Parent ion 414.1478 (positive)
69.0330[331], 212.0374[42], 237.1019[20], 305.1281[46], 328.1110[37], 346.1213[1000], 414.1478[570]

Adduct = [M+H]+
Neutral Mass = 413.1409
Candidate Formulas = C13H27N5O6S2 (+0.6 ppm), C16H30Cl2N3O3P (+0.8 ppm), C21H23N3O4S (-1.0 ppm), C14H20FN9O3S (+2.8 ppm), C15H26Cl2F5N3 (-4.5 ppm); 88 CHNOPSFCl formulas within 5 ppm
Formula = C21H23N3O4S
Fragments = 346.1213 C17H20N3O3S+; 328.1110 C17H18N3O2S+; 305.1281 C19H17N2O2+; 212.0374 C9H10NO3S+; 69.0330 C4H5O+
Smiles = CN(C)S(=O)(=O)c1ccc(C(=O)Nc2ccc3c(c2)N(C(=O)C2CC2)CC3)cc1
Instrument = Orbitrap ID-X
Collision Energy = 20% (normalized)
